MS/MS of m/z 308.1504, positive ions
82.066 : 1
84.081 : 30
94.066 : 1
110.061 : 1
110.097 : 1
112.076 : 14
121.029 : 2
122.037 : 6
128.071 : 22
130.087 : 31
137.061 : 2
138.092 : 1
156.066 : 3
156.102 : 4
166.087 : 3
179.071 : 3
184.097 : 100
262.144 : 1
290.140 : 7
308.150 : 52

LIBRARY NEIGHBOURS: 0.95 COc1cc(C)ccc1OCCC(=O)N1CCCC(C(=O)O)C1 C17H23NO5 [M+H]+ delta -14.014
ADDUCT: [M+H]+
FORMULA: C16H21NO5
DIAGNOSTIC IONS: 84.081 = tetrahydropyridinium (piperidine type)
GROUPS: carboxylic acid, amide, methoxy, benzene ring, piperidine
SMILES: c1cccc(OC)c1OCCC(=O)N1CCCC(C(=O)O)C1
INSTRUMENT: Bruker timsTOF Pro 2
COLLISION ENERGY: 20/40/60 eV combined
CCS: 169.8
